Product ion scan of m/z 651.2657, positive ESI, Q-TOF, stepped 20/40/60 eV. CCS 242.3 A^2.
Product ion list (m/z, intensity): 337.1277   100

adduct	[2M+Na]+
formula	C16H18N4O3
fragments	337.1277 C16H18N4NaO3+
